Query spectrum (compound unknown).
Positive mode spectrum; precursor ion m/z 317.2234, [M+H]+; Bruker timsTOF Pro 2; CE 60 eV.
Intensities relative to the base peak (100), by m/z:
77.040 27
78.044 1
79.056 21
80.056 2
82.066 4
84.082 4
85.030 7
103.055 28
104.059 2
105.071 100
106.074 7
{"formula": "C19H28N2O2", "smiles": "CCOC1CC1C(=O)NC1CCN(C(C)c2ccccc2)CC1"}
